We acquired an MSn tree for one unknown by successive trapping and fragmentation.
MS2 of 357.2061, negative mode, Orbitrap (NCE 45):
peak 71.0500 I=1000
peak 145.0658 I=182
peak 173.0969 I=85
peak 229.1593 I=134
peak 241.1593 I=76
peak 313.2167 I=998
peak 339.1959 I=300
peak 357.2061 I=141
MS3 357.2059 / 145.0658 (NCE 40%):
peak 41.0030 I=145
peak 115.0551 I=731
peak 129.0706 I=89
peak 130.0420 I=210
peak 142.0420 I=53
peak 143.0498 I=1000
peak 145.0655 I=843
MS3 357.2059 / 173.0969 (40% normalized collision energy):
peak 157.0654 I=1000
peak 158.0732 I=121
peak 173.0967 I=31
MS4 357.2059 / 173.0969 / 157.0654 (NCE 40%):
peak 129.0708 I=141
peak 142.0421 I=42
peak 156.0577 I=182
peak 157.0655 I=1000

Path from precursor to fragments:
C22H29O4-, minus C12H20O3 gives C10H9O-
C22H29O4-, minus C10H16O3 gives C12H13O-, minus CH4 gives C11H9O-
adduct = [M-H]-
formula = C22H30O4
class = Androstane steroids
smiles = CC12CCC(=O)C=C1C=CC1C2CCC2(C)C1CCC2(O)CCC(=O)O
name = Canrenoic acid
